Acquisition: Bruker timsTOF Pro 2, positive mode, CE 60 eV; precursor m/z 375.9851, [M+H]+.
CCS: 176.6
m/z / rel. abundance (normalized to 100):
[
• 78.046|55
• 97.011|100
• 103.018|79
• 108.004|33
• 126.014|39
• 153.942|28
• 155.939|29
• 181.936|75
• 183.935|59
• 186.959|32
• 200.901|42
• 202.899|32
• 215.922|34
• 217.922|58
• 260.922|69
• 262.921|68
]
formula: C13H14BrNO5S
rdbe: 7
groups: carboxylic acid; amide; benzene ring; pyrrolidine; aryl bromide
smiles: C1CC(C(=O)O)CN1C(=O)c1ccc(Br)c(S(C)(=O)=O)c1
